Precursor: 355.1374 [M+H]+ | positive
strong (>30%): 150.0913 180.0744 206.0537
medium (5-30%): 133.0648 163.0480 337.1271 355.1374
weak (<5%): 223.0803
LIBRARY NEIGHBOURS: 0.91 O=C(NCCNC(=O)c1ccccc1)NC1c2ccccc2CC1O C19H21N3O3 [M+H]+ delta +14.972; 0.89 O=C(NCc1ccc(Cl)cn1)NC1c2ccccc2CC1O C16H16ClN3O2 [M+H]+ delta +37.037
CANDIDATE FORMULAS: C18H23FO4S (0.0 ppm), C16H25F3OS2 (+0.7 ppm), C16H17F3N4O2 (-0.7 ppm), C14H28ClN2O2PS (+1.0 ppm), C19H19FN4S (-3.7 ppm); 41 CHNOPSFCl formulas within 5 ppm
FORMULA: C16H17F3N4O2
PRECURSOR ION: C16H18F3N4O2+
NEUTRAL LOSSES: H2O (water) to 337.1271
GROUPS: alcohol; urea; benzene ring; imidazole; trifluoromethyl
SMILES: O=C(NCc1nccn1CC(F)(F)F)NC1c2ccccc2CC1O
INSTRUMENT: Orbitrap ID-X
COLLISION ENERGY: NCE 15%
